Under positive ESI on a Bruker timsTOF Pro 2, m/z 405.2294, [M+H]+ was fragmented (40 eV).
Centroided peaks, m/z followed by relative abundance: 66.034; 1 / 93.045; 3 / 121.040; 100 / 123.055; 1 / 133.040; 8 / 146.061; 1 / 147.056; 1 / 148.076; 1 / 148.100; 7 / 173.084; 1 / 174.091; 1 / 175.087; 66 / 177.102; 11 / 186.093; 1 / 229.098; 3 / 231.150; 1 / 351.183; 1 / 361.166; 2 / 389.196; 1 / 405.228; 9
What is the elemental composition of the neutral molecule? C24H28N4O2
Resolved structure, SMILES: N(CC1CC1)c1ccc(C(=O)N2CCC(c3c[nH]c4ccc(OC)cc34)CC2)cn1
